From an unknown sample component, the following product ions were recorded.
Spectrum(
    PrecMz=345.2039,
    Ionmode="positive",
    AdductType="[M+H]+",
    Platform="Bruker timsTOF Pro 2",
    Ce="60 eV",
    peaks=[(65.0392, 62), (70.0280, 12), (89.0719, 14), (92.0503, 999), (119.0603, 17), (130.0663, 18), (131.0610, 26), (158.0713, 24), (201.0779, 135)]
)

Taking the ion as [M+H]+, the neutral mass is 345.2039 - 1.0073 = 344.1966 Da.
Taking C17H24N6O2 from the 38 candidates at 10 ppm (+1.6 ppm error, RDBE 9).
Product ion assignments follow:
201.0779 C10H9N4O+, loss of C7H16N2O
92.0503 C6H6N+, loss of C11H19N5O2
Rough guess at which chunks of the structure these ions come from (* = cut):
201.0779 *C(=O)Nc1cnn(Cc2ccccn2)c1
92.0503 *Cc1ccccn1
Identified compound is N-tert-butyl-2-[({1-[(pyridin-2-yl)methyl]-1H-pyrazol-4-yl}carbamoyl)amino]propanamide; C17H24N6O2; c1(NC(=O)NC(C)C(=O)NC(C)(C)C)cnn(Cc2ccccn2)c1
